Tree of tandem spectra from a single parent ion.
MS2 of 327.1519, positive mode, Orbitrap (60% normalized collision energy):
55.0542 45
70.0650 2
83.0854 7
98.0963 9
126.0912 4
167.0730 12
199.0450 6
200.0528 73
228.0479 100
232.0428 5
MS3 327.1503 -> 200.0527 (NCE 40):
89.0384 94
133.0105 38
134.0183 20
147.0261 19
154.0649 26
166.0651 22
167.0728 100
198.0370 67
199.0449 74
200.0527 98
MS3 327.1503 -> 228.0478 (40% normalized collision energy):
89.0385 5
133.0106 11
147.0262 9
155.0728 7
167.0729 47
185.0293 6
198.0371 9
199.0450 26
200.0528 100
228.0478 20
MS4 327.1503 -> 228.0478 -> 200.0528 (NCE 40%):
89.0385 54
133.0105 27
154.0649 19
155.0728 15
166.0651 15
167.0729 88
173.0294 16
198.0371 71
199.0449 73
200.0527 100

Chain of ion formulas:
C19H23N2OS+ -(C7H13NO)-> C12H10NS+
C19H23N2OS+ -(C6H13N)-> C13H10NOS+ -(CO)-> C12H10NS+
1. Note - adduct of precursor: [M+H]+
2. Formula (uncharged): C19H22N2OS
3. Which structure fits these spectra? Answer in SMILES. O=C(c1ccc(-c2csc(C3CC3)n2)cc1)N1CCCCCC1
4. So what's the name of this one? 1-[4-(2-CYCLOPROPYL-1,3-THIAZOL-4-YL)BENZOYL]AZEPANE
